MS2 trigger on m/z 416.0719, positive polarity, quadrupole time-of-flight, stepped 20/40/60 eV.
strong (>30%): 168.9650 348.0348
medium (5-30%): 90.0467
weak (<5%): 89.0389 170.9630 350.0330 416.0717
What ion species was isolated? [M+H]+. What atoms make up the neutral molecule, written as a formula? C18H18BrN5O2. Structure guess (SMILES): Cn1nc(C(=O)N(CCn2ccnc2)Cc2ccccc2Br)ccc1=O.
